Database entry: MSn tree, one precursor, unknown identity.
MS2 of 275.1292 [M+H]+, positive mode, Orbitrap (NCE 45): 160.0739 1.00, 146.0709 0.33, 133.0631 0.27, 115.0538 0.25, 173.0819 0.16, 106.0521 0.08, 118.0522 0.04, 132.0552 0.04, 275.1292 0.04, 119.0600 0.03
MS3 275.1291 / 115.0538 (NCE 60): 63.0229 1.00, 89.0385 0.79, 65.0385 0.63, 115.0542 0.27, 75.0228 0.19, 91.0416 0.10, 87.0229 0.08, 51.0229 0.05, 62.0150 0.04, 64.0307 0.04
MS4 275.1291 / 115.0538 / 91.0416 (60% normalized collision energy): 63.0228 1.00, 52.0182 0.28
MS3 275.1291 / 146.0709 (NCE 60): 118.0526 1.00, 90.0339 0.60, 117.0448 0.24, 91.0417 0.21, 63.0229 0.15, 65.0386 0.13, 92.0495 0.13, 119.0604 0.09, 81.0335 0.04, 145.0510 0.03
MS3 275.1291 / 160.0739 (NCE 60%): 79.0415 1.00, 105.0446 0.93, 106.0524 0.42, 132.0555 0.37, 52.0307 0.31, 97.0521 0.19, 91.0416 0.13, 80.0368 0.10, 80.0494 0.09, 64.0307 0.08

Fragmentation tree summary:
C17H15N4+, minus C8H8N4 gives C9H7+
C17H15N4+, minus C9H7N gives C8H8N3+
C17H15N4+, minus C9H7 gives C8H8N4+
{"formula": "C17H14N4", "smiles": "C(#Cc1ccccc1)CNc1ccc(-n2cncn2)cc1"}
